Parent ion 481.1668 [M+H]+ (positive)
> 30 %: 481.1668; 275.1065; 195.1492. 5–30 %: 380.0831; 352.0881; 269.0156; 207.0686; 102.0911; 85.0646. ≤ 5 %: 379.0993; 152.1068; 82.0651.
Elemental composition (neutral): C22H29ClN4O4S. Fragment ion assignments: 380.0831 C17H19ClN3O3S+; 352.0881 C16H19ClN3O2S+; 195.1492 C11H19N2O+; 102.0911 C5H12NO+; 85.0646 C5H9O+. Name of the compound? 1-{[1-(4-CHLOROPHENYL)-3,5-DIMETHYL-1H-PYRAZOL-4-YL]SULFONYL}-N-[(OXOLAN-2-YL)METHYL]PIPERIDINE-4-CARBOXAMIDE. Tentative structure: O=S(=O)(c1c(C)nn(-c2ccc(Cl)cc2)c1C)N1CCC(C(=O)NCC2CCCO2)CC1. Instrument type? Orbitrap ID-X. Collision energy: NCE 20%.
